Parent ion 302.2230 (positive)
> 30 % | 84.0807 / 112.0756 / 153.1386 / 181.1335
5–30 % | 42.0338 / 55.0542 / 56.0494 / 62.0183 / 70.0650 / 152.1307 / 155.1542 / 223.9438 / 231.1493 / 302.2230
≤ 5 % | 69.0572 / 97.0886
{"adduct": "[M+H]+", "formula": "C18H27N3O", "precursor_ion": "C18H28N3O+", "smiles": "Cc1ccc(C)c(NC(=O)N2CCCC(N3CCCC3)C2)c1", "instrument": "Orbitrap ID-X, MSn scans merged into one pseudo-MS2", "collision_energy": "NCE 20/30/40/60 merged"}
